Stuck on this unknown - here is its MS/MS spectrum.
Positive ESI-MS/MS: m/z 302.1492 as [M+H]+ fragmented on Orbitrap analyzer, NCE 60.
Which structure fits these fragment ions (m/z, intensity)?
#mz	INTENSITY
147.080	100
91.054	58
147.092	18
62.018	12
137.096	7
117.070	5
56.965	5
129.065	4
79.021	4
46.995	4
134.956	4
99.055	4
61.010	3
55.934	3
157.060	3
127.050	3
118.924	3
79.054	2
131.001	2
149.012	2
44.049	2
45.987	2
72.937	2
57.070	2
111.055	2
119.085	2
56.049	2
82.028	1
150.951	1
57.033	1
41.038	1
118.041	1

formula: C16H19N3O3
smiles: CCCc1ccc(C(=O)N2CC(N3C(=O)CNC3=O)C2)cc1
name: 3-[1-(4-propylbenzoyl)azetidin-3-yl]imidazolidine-2,4-dione
